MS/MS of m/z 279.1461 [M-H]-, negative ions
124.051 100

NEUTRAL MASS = 280.1535
CANDIDATE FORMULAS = C11H22F2N4S (+0.2 ppm), C13H20N4O3 (-0.6 ppm), C8H21ClN8O (+2.5 ppm); 6 CHNOPSFCl formulas within 5 ppm
FORMULA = C13H20N4O3
RDBE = 6
NAME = 1-(2,2-dimethyloxan-4-yl)-3-(2-methoxypyrimidin-4-yl)urea
SMILES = COc1nccc(NC(=O)NC2CCOC(C)(C)C2)n1
INSTRUMENT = Orbitrap ID-X
COLLISION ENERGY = 30% (normalized)
